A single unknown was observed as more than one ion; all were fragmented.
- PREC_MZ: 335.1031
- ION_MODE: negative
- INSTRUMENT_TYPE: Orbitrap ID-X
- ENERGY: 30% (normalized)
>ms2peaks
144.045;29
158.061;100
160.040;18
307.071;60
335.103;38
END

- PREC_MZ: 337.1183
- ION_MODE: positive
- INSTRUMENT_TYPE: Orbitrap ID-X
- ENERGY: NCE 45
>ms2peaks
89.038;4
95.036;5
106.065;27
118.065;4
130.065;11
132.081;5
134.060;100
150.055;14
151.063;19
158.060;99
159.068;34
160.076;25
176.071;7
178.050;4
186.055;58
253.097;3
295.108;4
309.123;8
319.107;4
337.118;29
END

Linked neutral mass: 336.1104 from 335.1031 as [M-H]-, 336.1110 from 337.1183 as [M+H]+
{"formula": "C19H16N2O4", "fragments": "from the [M+H]+ precursor, 186.055 C11H8NO2+, 159.068 C10H9NO+, 158.060 C10H8NO+, 134.060 C8H8NO+, 106.065 C7H8N+", "name": "CeMMEC13", "smiles": "Cn1c(=O)cc(C(=O)Nc2ccc3c(c2)OCCO3)c2ccccc21"}
